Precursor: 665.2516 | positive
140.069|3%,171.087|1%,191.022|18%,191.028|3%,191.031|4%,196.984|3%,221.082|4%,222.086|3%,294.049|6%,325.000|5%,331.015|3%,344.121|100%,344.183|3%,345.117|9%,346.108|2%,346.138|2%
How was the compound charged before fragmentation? [2M+Na]+
Neutral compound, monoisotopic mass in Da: 321.1311
Suggest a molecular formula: C16H20FN3OS
What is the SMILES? Cc1nc(C(C)NC(=O)NCCCc2cccc(F)c2)cs1
Instrument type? Bruker timsTOF Pro 2
Which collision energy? 60 eV
Collision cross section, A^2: 240.8
